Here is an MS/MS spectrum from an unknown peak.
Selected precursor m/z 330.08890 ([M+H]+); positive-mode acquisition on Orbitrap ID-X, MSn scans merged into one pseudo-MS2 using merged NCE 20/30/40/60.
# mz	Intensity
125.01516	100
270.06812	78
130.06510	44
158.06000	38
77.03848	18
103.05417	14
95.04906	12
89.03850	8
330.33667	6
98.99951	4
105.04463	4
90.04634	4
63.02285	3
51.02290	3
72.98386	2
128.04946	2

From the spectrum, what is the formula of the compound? C18H16ClNO3. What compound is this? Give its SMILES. CC(=O)CC1(O)C(=O)N(Cc2ccccc2Cl)c2ccccc21.
